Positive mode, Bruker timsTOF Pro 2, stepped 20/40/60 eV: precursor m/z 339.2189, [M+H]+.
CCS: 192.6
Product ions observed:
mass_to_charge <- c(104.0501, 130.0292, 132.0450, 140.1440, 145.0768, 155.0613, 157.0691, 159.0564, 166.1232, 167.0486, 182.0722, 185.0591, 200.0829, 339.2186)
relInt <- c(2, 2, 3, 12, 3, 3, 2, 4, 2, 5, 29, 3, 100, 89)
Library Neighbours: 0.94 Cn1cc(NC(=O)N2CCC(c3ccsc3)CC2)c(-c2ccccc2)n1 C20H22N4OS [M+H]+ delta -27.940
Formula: C20H26N4O
Fragments: 200.0829 C11H10N3O+, 182.0722 C11H8N3+, 140.1440 C9H18N+
Smiles: C12(CCCCC1)CCN(C(=O)Nc1cn(C)nc1-c1ccccc1)C2
